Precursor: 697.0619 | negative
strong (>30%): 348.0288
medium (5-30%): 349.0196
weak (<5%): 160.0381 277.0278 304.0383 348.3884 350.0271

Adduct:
[2M-H]-
Neutral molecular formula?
C12H10F3N3O4S
Structure, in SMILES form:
Cn1cc(S(=O)(=O)Nc2cc(C(=O)O)cc(C(F)(F)F)c2)cn1
Instrument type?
Bruker timsTOF Pro 2
Collision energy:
40 eV
Collision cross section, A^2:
231.8
